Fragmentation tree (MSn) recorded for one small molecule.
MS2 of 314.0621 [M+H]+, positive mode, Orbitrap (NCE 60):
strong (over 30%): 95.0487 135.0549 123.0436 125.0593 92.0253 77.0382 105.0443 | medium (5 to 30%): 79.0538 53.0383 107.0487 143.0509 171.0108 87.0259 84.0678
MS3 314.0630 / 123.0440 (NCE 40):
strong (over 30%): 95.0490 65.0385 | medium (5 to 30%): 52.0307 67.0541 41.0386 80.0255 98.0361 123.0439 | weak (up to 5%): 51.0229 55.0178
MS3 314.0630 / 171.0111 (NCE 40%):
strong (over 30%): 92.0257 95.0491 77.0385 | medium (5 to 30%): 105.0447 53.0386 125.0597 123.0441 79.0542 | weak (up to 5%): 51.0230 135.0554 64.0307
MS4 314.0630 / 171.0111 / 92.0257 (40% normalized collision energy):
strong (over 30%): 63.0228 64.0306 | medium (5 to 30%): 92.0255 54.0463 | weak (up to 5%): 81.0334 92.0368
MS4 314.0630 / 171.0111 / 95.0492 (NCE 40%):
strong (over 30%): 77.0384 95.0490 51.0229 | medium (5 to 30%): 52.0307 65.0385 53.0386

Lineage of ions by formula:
C12H16N3O3S2+, minus C5H9N3S gives C7H7O3S+, minus CH3O2S gives C6H4O+
C12H16N3O3S2+, minus C5H9N3S gives C7H7O3S+, minus CO2S gives C6H7O+
Formula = C12H15N3O3S2
Smiles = COc1ccc(S(=O)(=O)Nc2nnc(C(C)C)s2)cc1
